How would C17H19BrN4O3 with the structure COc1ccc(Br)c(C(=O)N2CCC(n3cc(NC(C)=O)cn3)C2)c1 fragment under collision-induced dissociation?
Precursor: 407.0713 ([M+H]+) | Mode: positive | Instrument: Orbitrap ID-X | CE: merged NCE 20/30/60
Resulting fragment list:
30-100%: [407.071, 212.955]
5-30%: [282.013, 169.936, 124.051, 78.046]
0-5%: [202.970, 182.955, 172.959, 135.044]
